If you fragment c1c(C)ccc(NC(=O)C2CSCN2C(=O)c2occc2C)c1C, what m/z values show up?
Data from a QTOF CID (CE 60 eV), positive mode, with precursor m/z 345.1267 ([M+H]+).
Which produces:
77.039:34
78.043:24
104.049:81
106.066:52
116.050:100
131.061:82
143.061:45
186.067:40
CCS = 193.7
